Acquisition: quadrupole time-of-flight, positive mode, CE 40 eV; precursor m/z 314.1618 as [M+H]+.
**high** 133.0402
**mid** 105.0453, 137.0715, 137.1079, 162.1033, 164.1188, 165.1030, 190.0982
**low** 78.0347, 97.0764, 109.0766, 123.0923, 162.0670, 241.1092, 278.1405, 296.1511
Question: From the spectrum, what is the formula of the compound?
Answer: C16H19N5O2
Question: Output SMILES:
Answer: CCn1ccnc1C1OCCC1NC(=O)c1cc(C#N)cn1C
